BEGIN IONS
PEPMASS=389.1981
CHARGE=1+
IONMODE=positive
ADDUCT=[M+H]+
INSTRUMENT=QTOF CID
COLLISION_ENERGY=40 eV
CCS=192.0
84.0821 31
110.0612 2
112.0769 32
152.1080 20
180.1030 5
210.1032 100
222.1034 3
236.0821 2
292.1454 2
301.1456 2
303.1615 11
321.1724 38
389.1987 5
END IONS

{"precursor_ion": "C23H25N4O2+", "diagnostic_ions": "84.0821 = tetrahydropyridinium (piperidine type)", "formula": "C23H24N4O2", "groups": "amide, benzene ring, piperidine, imidazole", "smiles": "O=C(Nc1cccc(-c2nc3ccccc3[nH]2)c1)C1CCCN(C(=O)C2CC2)C1"}
